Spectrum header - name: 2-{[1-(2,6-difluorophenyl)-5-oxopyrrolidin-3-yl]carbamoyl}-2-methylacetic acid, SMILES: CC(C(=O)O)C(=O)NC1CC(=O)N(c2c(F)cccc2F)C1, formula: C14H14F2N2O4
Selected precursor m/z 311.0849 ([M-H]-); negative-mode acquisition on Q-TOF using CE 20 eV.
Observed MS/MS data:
72.0447 100 C3H6NO-
174.0355 19
194.0424 54 C10H6F2NO-
195.0386 7 C9H5F2N2O-
267.0934 7 C13H13F2N2O2-
